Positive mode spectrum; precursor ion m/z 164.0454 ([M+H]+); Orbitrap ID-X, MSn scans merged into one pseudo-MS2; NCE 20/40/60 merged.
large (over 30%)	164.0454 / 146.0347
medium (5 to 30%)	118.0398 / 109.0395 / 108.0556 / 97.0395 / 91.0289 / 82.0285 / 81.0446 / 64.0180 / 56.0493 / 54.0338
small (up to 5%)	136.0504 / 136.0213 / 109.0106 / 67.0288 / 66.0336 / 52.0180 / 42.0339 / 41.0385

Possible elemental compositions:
C7H5N3O2 (-0.3 ppm)
What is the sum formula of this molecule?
C7H5N3O2
Q: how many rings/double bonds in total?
7
functional_groups:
carboxylic acid, pyrazole, pyrimidine
Can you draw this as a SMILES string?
O=C(O)c1cnn2cccnc12
